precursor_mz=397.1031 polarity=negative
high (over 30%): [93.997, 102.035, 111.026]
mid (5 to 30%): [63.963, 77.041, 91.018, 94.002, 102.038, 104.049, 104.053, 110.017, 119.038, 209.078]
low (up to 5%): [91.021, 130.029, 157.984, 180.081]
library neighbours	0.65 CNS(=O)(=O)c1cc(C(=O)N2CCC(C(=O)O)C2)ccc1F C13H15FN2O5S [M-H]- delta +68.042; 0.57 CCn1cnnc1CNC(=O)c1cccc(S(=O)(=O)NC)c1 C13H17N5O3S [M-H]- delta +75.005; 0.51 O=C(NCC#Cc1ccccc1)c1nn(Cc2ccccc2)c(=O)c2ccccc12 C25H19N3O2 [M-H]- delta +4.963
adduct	[M-H]-
neutral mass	398.1100
candidate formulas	C21H19FN2O3S (+0.8 ppm), C10H19ClF4N6O4 (+2.8 ppm), C18H20ClF5O2 (+8.0 ppm), C17H23N2O5PS (+9.7 ppm); 194 CHNOPSFCl formulas within 10 ppm
formula	C21H19FN2O3S
precursor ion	C21H18FN2O3S-
fragments	180.081 C13H10N-, 130.029 C8H4NO-, 119.038 C7H5NO-, 104.049 C7H6N-, 102.035 C7H4N-, 93.997 CH4NO2S-, 63.963 O2S-
groups	amide; sulfonamide; benzene ring; aryl fluoride
smiles	CNS(=O)(=O)c1cc(C(=O)NC(c2ccccc2)c2ccccc2)ccc1F
instrument	Bruker timsTOF Pro 2
collision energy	60 eV
ccs	201.6
